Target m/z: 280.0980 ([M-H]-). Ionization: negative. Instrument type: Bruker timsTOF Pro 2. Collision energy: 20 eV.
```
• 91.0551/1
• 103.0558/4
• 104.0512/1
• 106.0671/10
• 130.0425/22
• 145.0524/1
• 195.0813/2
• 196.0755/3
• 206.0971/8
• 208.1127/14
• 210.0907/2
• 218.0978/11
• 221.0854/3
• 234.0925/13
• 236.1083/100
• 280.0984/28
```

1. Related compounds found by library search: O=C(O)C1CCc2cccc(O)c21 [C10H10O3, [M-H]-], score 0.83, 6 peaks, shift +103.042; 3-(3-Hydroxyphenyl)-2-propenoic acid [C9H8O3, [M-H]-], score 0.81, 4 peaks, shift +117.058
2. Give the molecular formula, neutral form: C17H15NO3
3. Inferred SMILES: Cc1ccc(NC(=O)C2Cc3ccccc32)cc1C(=O)O
